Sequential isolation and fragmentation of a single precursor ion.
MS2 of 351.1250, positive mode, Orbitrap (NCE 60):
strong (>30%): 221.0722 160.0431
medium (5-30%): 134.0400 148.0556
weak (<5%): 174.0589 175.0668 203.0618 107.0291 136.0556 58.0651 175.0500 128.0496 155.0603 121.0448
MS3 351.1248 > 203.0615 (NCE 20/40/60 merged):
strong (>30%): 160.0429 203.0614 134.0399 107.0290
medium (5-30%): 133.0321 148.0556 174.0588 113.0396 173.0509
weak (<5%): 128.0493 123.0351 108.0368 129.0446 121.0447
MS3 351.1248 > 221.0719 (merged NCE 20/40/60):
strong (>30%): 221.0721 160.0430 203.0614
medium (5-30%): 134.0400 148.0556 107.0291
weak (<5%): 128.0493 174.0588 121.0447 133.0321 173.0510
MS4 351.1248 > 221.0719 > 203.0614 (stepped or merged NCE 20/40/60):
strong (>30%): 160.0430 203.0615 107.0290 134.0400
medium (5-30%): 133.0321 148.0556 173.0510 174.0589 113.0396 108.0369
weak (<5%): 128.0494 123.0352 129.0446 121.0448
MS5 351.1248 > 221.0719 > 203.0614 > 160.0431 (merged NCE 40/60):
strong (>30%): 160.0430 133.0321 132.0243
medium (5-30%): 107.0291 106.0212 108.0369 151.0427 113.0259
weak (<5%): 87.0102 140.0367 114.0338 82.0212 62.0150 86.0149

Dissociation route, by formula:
C19H16FN4O2+ -(C8H8N2O)-> C11H8FN2O+
Q: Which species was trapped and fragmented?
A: [M+H]+
Q: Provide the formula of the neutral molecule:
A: C19H15FN4O2
Q: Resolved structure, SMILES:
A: Cc1cc(C(=O)Nc2ccc3c(c2)C(=O)NC3)nn1-c1ccc(F)cc1
